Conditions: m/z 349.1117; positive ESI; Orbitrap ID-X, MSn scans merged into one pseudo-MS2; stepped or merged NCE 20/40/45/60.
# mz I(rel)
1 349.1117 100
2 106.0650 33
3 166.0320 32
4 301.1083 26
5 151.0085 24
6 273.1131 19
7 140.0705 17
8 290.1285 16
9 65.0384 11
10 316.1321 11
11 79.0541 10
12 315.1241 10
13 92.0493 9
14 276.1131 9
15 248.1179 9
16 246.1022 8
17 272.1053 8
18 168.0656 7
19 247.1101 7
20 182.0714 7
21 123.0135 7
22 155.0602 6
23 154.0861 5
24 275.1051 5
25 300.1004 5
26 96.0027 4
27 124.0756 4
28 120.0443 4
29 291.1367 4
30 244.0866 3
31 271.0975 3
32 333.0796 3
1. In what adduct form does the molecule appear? [M+H-H2O]+
2. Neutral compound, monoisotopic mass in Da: 366.1150
3. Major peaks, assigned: 182.0714 C11H8N3+; 166.0320 C8H8NOS+; 151.0085 C7H5NOS+; 124.0756 C7H10NO+; 123.0135 C6H5NS+; 120.0443 C7H6NO+; 106.0650 C7H8N+; 92.0493 C6H6N+
4. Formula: C19H18N4O2S
5. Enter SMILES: COc1ccnc(C[S+]([O-])c2nc3ccc(-n4cccc4)cc3[nH]2)c1C
